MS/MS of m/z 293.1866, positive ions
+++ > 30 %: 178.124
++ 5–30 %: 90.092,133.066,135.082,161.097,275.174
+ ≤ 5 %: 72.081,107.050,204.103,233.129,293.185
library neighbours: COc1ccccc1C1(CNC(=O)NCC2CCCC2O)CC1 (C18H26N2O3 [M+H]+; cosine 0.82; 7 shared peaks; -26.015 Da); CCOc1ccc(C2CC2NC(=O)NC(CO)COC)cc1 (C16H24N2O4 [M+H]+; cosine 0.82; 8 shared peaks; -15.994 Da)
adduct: [M+H]+
formula: C16H24N2O3
smiles: c1(C2CC2NC(=O)NCC(O)CC)ccc(OCC)cc1
instrument: Bruker timsTOF Pro 2
collision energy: 20 eV
ccs: 176.2
